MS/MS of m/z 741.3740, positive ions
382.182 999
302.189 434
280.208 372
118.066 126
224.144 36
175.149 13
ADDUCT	[2M+Na]+
FORMULA	C21H29NO2S
PRECURSOR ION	C42H58N2NaO4S2+
FRAGMENTS	382.182 C21H29NNaO2S+, 302.189 C20H25NNa+, 118.066 C8H8N+
RDBE	8
SMILES	Cc1cc(C(C)(C)C)cc(C)c1CNc1ccccc1CS(C)(=O)=O
NAME	N-[(4-tert-butyl-2,6-dimethylphenyl)methyl]-2-(methanesulfonylmethyl)aniline
INSTRUMENT	Bruker timsTOF Pro 2
COLLISION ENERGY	20/40/60 eV combined
CCS	260.4
